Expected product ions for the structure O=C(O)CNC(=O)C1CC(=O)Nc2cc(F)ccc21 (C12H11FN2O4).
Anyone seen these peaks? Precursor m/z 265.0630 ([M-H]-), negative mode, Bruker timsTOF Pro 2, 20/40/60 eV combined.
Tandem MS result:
M/Z;Rel. Int.;annotation
74.024;7;C2H4NO2-
134.041;30;C8H5FN-
142.029;7;C9H4NO-
146.041;23;C9H5FN-
149.028;10;C8H4FNO-
162.036;53;C9H5FNO-
164.052;100;C9H7FNO-
190.031;42;C10H5FNO2-
203.062;15;C11H8FN2O-
221.074;30;C11H10FN2O2-
247.052;18;C12H8FN2O3-
265.063;23;C12H10FN2O4-
Collision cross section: 154.1
